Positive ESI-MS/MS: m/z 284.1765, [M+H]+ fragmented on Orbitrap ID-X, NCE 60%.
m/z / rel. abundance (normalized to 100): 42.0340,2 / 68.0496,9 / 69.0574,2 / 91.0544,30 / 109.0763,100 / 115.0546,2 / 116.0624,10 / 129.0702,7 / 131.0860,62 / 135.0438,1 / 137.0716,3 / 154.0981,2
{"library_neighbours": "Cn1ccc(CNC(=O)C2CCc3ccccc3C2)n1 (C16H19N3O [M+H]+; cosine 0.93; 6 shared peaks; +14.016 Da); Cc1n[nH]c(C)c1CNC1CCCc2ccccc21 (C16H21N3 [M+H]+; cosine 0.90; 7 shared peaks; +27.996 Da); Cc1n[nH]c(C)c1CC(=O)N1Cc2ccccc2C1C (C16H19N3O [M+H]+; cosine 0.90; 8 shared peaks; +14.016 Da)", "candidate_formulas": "C14H22FN3O2 (-1.3 ppm), C17H21N3O (+2.7 ppm), C15H26NO2P (-3.2 ppm), C7H19F2N9O (+4.1 ppm), C9H25N5O3S (+5.0 ppm); 8 CHNOPSFCl formulas within 5 ppm", "formula": "C17H21N3O", "fragments": "131.0860 C10H11+; 129.0702 C10H9+; 116.0624 C9H8+; 109.0763 C6H9N2+; 91.0544 C7H7+; 68.0496 C4H6N+", "rdbe": "9", "smiles": "Cc1ccc2c(c1)CCC2NC(=O)Cc1c(C)n[nH]c1C"}
